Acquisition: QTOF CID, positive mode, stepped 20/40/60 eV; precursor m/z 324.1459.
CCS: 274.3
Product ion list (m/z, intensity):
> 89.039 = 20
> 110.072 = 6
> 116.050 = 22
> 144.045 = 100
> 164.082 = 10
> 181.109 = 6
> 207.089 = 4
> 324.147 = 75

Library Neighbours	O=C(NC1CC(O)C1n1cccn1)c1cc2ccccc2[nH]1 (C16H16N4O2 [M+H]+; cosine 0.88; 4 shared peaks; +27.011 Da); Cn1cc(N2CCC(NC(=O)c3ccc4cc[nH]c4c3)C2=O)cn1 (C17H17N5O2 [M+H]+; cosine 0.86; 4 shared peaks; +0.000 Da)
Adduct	[M+H]+
Candidate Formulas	C17H17N5O2 (+1.2 ppm), C14H18FN5O3 (-2.3 ppm), C17H25NOS2 (+2.7 ppm), C10H22FN7S2 (+7.5 ppm); 35 CHNOPSFCl formulas within 10 ppm
Formula	C17H17N5O2
Fragments	164.082 C8H10N3O+, 144.045 C9H6NO+, 116.050 C8H6N+
Smiles	C1CC(NC(=O)c2cc3ccccc3[nH]2)C(=O)N1c1cnn(C)c1
